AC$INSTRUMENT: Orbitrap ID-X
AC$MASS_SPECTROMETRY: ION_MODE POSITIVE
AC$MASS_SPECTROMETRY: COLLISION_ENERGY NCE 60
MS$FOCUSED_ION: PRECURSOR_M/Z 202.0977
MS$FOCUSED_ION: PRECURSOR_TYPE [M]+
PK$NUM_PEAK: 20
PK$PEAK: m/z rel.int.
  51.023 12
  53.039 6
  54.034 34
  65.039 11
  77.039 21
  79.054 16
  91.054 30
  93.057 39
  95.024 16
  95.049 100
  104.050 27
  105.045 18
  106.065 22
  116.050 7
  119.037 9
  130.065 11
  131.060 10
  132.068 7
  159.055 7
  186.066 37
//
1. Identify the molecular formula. C11H12N3O+
2. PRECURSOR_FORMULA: C11H12N3O+
3. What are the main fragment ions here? 186.066 C10H8N3O+, 95.024 C4H3N2O+, 79.054 C6H7+, 77.039 C6H5+
4. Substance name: amezinium
5. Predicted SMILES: c1(N)cn[n+](-c2ccccc2)c(OC)c1
